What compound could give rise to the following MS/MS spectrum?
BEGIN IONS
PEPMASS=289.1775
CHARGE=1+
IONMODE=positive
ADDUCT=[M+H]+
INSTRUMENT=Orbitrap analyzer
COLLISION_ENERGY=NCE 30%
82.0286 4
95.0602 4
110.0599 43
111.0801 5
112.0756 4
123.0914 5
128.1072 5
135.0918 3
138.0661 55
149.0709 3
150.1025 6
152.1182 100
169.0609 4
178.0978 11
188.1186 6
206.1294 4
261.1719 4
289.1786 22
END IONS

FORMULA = C14H20N6O
SMILES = CCn1cc(CC(=O)N2CCCC(c3ncc[nH]3)C2)nn1
